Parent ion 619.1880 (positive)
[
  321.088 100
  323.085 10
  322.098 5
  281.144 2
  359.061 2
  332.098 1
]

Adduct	[2M+Na]+
Formula	C13H18N2O4S
Fragments	321.088 C13H18N2NaO4S+
Instrument	Bruker timsTOF Pro 2
Collision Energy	40 eV
Ccs	229.2
